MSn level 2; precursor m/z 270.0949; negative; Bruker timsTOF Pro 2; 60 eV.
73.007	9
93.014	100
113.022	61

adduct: [M-H]-
formula: C13H15F2NO3
fragments: 113.022 C6H3F2-; 93.014 C6H2F-; 73.007 C6H-
name: 3-{N-[(3,4-difluorophenyl)methyl]propanamido}propanoic acid
smiles: CCC(=O)N(CCC(=O)O)Cc1ccc(F)c(F)c1
